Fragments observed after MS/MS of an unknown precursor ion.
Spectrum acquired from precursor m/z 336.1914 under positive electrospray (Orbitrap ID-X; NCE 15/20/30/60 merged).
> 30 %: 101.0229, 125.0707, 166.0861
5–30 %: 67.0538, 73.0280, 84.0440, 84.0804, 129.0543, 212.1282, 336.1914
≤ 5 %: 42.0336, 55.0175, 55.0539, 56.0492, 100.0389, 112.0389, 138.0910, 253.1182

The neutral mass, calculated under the [M+H]+ assumption, is 336.1914 - 1.0073 = 335.1841 Da.
A 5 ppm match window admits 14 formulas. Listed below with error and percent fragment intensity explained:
C17H25N3O4 -1.1 ppm, 100%
C11H26N7O3P +1.9 ppm, 99%
C10H25N9O2S -3.2 ppm, 85%
C10H22FN9O3 +3.5 ppm, 99%
Result: C17H25N3O4 explains the most MS/MS signal at -1.1 ppm, RDBE 7.
Fragment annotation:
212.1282 C11H18NO3+, loss of C6H8N2O
166.0861 C9H12NO2+, loss of C8H14N2O2
125.0707 C6H9N2O+, loss of C11H17NO3
101.0229 C4H5O3+, loss of C13H21N3O
84.0440 C4H6NO+, loss of C13H20N2O3
Which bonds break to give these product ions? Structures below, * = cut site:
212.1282 *C1CCN(C(=O)CCC(=O)OCC)CC1
166.0861 *C(=O)CCC(=O)N1CCC(*)CC1
125.0707 *Oc1cc(C)nc(C)n1
101.0229 *OC(=O)CCC(*)=O
Solution: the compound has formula C17H25N3O4 and SMILES CCOC(=O)CCC(=O)N1CCC(Oc2cc(C)nc(C)n2)CC1.
